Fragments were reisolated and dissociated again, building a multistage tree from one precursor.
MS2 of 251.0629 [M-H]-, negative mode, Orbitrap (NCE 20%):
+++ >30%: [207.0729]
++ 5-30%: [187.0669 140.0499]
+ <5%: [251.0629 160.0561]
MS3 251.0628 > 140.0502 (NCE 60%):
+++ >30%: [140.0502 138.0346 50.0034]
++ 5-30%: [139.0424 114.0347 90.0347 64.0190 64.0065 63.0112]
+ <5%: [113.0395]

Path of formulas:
C12H9F2N2O2- -(C2H3F2NO2)-> C10H6N-
{"formula": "C12H10F2N2O2", "smiles": "Cc1ccccc1-n1ncc(C(=O)O)c1C(F)F", "name": "5-(difluoromethyl)-1-(2-methylphenyl)-1H-pyrazole-4-carboxylic acid"}
